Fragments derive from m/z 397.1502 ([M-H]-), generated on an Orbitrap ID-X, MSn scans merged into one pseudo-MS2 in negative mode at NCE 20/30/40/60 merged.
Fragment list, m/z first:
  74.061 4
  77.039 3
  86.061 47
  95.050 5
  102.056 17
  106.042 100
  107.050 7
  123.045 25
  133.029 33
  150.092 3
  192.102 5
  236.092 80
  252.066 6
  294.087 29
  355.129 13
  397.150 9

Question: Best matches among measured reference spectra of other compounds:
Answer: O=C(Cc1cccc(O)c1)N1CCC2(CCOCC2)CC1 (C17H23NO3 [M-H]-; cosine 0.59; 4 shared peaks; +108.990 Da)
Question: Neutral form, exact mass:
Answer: 398.1590
Question: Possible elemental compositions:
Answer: C17H28F2O6S (0.0 ppm), C21H29ClFO2P (-0.7 ppm), C15H25ClF6N2O (+3.8 ppm), C20H22N4O5 (-3.9 ppm); 65 CHNOPSFCl formulas within 5 ppm
Question: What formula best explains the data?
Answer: C20H22N4O5
Question: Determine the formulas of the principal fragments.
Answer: 294.087 C16H12N3O3-; 236.092 C12H14NO4-; 133.029 C8H5O2-; 123.045 C7H7O2-; 86.061 C4H8NO-
Question: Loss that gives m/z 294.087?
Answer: C4H9NO2
Question: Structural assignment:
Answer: CN(C)C(=O)COC(=O)Cc1ccc(OC(=O)c2ccc(N=C(N)N)cc2)cc1
Question: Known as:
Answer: Camostat Mesilate
